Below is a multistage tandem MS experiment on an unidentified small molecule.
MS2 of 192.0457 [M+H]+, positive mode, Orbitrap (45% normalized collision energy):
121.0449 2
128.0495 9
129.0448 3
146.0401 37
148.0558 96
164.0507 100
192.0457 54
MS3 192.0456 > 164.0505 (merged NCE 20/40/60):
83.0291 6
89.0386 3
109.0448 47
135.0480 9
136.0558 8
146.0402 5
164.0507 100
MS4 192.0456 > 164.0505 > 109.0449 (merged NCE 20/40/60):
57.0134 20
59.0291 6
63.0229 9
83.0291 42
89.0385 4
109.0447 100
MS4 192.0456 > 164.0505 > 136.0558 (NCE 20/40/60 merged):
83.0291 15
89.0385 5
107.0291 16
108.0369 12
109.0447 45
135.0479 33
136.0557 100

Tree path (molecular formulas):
C10H7FNO2+ -(CO)-> C9H7FNO+ -(C2HNO)-> C7H6F+
C10H7FNO2+ -(CO)-> C9H7FNO+ -(CO)-> C8H7FN+
Q: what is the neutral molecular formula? C10H6FNO2. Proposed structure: O=C(O)c1cnc2ccc(F)cc2c1.
